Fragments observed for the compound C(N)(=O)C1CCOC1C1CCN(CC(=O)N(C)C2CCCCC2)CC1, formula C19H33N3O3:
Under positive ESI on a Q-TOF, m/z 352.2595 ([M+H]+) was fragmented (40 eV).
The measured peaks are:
211.145=100 C11H19N2O2+|194.118=29 C11H16NO2+|168.139=13 C10H18NO+|166.123=10 C10H16NO+|135.081=6 C9H11O+|193.134=4 C11H17N2O+|176.107=4 C11H14NO+|126.092=3 C7H12NO+|148.113=2 C10H14N+|108.081=2 C7H10N+
